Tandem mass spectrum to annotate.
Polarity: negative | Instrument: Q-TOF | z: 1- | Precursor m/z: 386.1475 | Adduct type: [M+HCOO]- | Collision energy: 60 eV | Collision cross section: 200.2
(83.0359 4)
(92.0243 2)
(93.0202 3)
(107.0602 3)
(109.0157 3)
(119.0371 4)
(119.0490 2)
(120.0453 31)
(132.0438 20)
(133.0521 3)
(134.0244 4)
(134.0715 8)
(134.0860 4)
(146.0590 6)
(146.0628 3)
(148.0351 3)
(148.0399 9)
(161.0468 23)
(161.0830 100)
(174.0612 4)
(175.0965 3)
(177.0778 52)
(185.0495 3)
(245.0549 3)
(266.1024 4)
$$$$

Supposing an [M+HCOO]- ion, M works out to 386.1475 - 44.9982 = 341.1493 Da.
Against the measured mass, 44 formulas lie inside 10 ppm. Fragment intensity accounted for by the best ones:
C17H19N5O3 +1.5 ppm, 100%
C15H21F2N5S +2.1 ppm, 100%
C15H18F3N5O +8.7 ppm, 100%
C12H17F2N9O -9.1 ppm, 100%
Candidates C17H19N5O3 and C15H21F2N5S share identical fragment coverage; final call C17H19N5O3 (+1.5 ppm, RDBE 11).
Fragment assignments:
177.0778 C8H9N4O-, loss of C10H11NO4
161.0830 C8H9N4-, loss of C10H11NO5
161.0468 C7H5N4O-, loss of C11H15NO4
132.0438 C8H6NO-, loss of C10H14N4O4
120.0453 C7H6NO-, loss of C11H14N4O4
Substructure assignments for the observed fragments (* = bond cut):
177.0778 *Oc1cc(CCC)nc2ncnn12
161.0830 *c1cc(CCC)nc2ncnn12
161.0468 *CCc1cc(O*)n2ncnc2n1
The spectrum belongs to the C17H19N5O3 compound CCCc1cc(Oc2ccc(OCC(=O)NC)cc2)n2ncnc2n1.
